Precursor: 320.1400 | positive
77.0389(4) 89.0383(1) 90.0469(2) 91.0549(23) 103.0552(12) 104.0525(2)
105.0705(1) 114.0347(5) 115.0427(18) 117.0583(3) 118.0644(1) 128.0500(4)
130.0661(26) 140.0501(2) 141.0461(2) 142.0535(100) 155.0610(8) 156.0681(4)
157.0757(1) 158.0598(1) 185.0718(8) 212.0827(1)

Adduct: [M+H]+
Formula: C19H17N3O2
Diagnostic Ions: 77.0389 = phenyl
Smiles: Cc1ccc(-n2ccc(=O)c(C(=O)Nc3cccc(C)c3)n2)cc1
Instrument: Bruker timsTOF Pro 2
Collision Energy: 60 eV
Ccs: 180.8
